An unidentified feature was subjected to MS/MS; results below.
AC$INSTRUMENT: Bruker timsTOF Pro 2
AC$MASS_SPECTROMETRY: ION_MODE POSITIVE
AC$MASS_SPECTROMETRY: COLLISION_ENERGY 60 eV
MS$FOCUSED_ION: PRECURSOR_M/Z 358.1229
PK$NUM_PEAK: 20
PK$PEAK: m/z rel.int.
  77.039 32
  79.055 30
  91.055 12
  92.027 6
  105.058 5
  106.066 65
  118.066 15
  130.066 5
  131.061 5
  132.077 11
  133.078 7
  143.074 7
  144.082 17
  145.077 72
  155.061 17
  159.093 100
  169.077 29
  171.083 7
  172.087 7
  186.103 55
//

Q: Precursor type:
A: [M+H]+
Q: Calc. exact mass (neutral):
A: 357.1147
Q: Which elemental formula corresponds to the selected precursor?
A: C18H20N3O3S+
Q: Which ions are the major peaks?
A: 186.103 C11H12N3+, 159.093 C10H11N2+, 77.039 C6H5+
Q: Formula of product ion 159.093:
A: C10H11N2+
Q: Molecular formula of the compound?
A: C18H19N3O3S
Q: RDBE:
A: 11
Q: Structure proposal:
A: COc1ccc(S(=O)(=O)Nc2cc(C)nn2-c2ccc(C)cc2)cc1
